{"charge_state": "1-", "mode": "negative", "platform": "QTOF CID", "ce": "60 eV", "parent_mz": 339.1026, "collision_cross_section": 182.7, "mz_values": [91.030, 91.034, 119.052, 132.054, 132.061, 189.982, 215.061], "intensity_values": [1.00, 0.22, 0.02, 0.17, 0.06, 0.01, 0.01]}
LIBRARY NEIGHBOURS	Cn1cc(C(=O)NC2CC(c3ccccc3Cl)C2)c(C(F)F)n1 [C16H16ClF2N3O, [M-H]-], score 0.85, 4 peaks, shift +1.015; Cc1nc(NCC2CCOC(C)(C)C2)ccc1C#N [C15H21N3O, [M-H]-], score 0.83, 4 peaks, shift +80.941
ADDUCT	[M-H]-
FORMULA	C18H17ClN4O
SMILES	O=C(NCCc1nnc2ccccn12)C1(c2ccc(Cl)cc2)CC1
